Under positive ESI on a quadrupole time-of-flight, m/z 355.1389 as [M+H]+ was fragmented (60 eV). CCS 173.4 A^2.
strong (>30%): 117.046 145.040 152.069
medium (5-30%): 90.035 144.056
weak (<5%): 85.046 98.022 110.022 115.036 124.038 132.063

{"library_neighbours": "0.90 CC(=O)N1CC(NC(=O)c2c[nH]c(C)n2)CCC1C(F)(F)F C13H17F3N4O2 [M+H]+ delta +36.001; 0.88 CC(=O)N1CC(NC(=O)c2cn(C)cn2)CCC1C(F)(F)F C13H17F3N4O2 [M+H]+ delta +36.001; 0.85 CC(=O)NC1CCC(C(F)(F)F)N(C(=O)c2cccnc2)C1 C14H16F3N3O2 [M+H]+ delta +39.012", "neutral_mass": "354.1304", "formula": "C16H17F3N4O2", "precursor_ion": "C16H18F3N4O2+", "rdbe": "9", "smiles": "C1(C(F)(F)F)CCC(NC(=O)c2cn3ccccc3n2)CN1C(C)=O"}
